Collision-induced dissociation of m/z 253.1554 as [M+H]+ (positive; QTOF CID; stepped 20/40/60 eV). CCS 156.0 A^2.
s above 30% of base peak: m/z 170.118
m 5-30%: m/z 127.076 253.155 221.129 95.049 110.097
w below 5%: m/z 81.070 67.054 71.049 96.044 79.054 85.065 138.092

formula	C13H20N2O3
smiles	COC(=O)C1CCN(Cc2ncc(C)o2)CC1C
